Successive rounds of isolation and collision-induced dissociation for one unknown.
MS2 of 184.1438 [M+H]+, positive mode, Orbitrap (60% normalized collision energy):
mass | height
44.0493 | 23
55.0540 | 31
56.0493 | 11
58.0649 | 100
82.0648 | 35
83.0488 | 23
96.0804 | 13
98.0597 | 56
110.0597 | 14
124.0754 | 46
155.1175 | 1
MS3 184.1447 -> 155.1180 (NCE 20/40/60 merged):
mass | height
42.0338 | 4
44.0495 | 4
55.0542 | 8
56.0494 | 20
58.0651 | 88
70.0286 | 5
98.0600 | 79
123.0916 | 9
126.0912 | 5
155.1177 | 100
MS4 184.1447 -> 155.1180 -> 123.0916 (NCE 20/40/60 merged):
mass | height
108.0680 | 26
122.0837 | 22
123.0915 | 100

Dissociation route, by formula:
C9H18N3O+ -(CH3N)-> C8H15N2O+ -(CH4O)-> C7H11N2+
1. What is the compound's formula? C9H17N3O
2. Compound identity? 1-methyl-1,4,9-triazaspiro[5.5]undecan-5-one
3. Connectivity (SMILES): C1CC2(CCN1)C(=O)NCCN2C
